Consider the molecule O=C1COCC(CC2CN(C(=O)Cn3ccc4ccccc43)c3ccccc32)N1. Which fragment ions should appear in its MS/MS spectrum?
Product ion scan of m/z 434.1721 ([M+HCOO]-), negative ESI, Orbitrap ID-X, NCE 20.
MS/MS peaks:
- major (over 30%): 388.167 [C23H22N3O3-] / 44.998
- moderate (5 to 30%): 173.071 [C10H9N2O-]
- minor (up to 5%): 156.045 [C10H6NO-]
